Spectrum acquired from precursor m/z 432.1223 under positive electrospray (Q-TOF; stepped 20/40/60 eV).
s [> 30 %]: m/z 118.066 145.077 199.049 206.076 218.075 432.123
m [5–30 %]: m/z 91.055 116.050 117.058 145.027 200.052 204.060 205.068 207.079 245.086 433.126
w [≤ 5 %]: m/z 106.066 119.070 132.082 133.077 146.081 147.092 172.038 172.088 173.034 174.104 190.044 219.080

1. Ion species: [M+H]+
2. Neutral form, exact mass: 431.1140
3. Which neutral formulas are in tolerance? C13H26F4NO6PS (-1.0 ppm), C14H26ClF4NO5S (-1.4 ppm), C19H16F3N7S (+2.4 ppm), C15H16F3N7O5 (-3.4 ppm); 229 CHNOPSFCl formulas within 10 ppm
4. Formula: C19H16F3N7S
5. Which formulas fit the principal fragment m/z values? 218.075 C11H12N3S+, 206.076 C10H12N3S+, 204.060 C10H10N3S+, 145.027 C7H4F3+, 91.055 C7H7+
6. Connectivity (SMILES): Cc1ccccc1-c1nnc(SCc2nnnn2-c2ccc(C(F)(F)F)cc2)n1C
